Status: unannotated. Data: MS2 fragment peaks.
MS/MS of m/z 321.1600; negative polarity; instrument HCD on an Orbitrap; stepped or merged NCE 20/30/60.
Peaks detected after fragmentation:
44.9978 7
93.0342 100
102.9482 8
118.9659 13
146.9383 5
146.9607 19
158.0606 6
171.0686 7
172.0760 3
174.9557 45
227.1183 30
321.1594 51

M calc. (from [M-H]-): 321.1600 + 1.0073 = 322.1673 Da
The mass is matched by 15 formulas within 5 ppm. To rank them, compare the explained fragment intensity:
C20H22N2O2 -2.6 ppm, 63%
C10H20F2N8O2 -1.4 ppm, 60%
C13H19FN8O +2.1 ppm, 60%
We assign C20H22N2O2, which fits the MS/MS peaks best (-2.6 ppm; RDBE = 11).
Formulas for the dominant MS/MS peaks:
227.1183 C14H15N2O-, loss of C6H6O
172.0760 C11H10NO-, loss of C9H11NO
171.0686 C11H9NO-, loss of C9H12NO
158.0606 C10H8NO-, loss of C10H13NO
93.0342 C6H5O-, loss of C14H16N2O
Suggested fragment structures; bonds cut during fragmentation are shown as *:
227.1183 *CCCNCc1cc(=O)c2cc(C)ccc2[nH]1
172.0760 *Cc1cc(=O)c2cc(C)ccc2[nH]1
171.0686 *Cc1cc(=O)c2cc(C)ccc2[nH]1
158.0606 *c1cc(=O)c2cc(C)ccc2[nH]1
Identified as Cc1ccc2[nH]c(CNCCCOc3ccccc3)cc(=O)c2c1 (molecular formula C20H22N2O2).
